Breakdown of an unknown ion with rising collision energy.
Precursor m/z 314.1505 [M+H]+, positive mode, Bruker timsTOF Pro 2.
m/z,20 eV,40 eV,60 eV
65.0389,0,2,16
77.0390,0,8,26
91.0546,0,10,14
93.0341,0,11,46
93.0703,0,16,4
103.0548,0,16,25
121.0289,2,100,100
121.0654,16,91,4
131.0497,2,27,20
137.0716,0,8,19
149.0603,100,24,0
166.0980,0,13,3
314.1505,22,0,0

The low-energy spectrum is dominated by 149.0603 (C9H9O2+), the high-energy spectrum by 121.0289 (C7H5O2+).
{"fragments": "166.0980 C8H12N3O+; 149.0603 C9H9O2+; 137.0716 C7H9N2O+; 131.0497 C9H7O+; 121.0654 C8H9O+; 121.0289 C7H5O2+; 103.0548 C8H7+; 93.0703 C7H9+", "formula": "C17H19N3O3", "smiles": "CCOc1ccccc1C(=O)N1CCc2c(ncn(C)c2=O)C1"}
